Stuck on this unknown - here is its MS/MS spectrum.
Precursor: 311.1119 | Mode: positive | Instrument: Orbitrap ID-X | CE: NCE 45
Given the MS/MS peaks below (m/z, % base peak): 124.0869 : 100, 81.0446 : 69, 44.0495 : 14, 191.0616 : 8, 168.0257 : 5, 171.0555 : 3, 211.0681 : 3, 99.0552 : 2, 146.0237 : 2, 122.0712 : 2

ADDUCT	[M+H]+
NEUTRAL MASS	310.1041
PRECURSOR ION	C14H14F3N4O+
FORMULA	C14H13F3N4O
GROUPS	urea, benzene ring, imidazole, trifluoromethyl
SMILES	O=C(Nc1ccccc1C(F)(F)F)N1CCn2cncc2C1
